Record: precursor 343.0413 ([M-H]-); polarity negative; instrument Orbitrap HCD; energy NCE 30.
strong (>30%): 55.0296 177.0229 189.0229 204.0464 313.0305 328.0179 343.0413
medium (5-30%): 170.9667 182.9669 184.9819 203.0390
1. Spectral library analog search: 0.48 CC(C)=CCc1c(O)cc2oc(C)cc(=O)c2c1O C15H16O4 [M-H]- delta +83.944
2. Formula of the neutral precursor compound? C16H13ClN4OS
3. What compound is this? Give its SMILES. Cn1c(SCC(=O)c2ccc(Cl)cc2)nnc1-c1cccnc1
